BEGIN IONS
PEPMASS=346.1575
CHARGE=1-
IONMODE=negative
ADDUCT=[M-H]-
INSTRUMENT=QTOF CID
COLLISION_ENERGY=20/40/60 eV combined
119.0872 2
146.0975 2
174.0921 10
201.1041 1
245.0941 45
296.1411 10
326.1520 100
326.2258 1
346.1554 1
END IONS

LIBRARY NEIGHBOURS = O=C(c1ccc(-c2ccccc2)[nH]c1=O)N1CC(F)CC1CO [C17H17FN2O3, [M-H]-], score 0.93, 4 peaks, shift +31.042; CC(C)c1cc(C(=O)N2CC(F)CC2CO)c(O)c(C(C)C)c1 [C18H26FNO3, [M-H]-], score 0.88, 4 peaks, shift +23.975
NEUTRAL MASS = 347.1645
FORMULA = C18H22FN3O3
FRAGMENTS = 326.1520 C18H20N3O3-
SMILES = CC(C)c1cccc(-n2cc(O)c(C(=O)N3CC(F)CC3CO)n2)c1
NAME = 3-[(2S,4S)-4-fluoro-2-(hydroxymethyl)pyrrolidine-1-carbonyl]-1-[3-(propan-2-yl)phenyl]-1H-pyrazol-4-ol
